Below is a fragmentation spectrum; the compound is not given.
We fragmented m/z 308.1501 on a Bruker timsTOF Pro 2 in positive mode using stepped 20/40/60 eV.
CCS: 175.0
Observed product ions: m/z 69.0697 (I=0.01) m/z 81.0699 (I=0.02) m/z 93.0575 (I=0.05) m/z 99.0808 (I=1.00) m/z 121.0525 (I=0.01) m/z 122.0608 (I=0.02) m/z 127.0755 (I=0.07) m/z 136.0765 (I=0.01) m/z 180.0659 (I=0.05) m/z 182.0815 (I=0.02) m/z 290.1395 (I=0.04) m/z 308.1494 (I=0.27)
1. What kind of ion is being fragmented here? [M+H]+
2. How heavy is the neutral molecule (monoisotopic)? 307.1420
3. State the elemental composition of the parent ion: C16H22NO5+
4. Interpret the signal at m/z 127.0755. C7H11O2+
5. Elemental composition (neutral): C16H21NO5
6. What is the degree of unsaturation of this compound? 7
7. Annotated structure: Cc1cc(OCC(=O)O)ccc1NC(=O)C1(C)CCCOC1
